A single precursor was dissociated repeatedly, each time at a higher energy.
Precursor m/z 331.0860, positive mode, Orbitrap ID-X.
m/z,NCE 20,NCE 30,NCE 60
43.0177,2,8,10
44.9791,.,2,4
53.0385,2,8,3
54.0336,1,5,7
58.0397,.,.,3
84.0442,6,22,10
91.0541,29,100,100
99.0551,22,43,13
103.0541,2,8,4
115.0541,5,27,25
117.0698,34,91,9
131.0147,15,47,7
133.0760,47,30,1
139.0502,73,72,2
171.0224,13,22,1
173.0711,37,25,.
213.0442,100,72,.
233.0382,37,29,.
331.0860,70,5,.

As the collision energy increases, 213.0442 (C7H9N4O2S+) gives way to 91.0541 (C7H7+) as the dominant ion.
1. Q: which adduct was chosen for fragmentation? [M+H]+
2. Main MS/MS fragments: 233.0382 C11H9N2O2S+; 213.0442 C7H9N4O2S+; 171.0224 C6H7N2O2S+; 139.0502 C6H7N2O2+; 133.0760 C8H9N2+; 131.0147 C3H5N3OS+; 99.0551 C4H7N2O+; 91.0541 C7H7+
3. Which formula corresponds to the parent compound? C15H14N4O3S
4. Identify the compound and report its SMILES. Cc1cc(NC(=O)CSc2nnc(Cc3ccccc3)o2)no1
